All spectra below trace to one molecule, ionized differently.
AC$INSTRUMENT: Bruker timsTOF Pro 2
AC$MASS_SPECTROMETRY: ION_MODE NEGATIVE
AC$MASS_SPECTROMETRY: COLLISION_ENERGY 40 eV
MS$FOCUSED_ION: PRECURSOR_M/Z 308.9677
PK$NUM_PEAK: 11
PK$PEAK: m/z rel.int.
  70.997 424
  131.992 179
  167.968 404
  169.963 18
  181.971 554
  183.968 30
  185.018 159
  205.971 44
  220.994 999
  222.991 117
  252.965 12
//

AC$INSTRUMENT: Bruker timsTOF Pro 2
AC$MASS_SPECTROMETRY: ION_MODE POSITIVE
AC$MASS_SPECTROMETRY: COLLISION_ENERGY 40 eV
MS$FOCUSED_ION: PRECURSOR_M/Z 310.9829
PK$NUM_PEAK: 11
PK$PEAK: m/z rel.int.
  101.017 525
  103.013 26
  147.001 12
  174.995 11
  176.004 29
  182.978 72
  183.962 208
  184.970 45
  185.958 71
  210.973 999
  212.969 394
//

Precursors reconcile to 309.9750 from 308.9677 as [M-H]-; 309.9756 from 310.9829 as [M+H]+.
FORMULA: C11H7ClN4OS2
FRAGMENTS: from the [M-H]- precursor, 181.971 C7H3ClN2S-, 167.968 C7H3ClNS-, 131.992 C7H2NS-
SMILES: Cc1nnsc1C(=O)Nc1nc2ccc(Cl)cc2s1
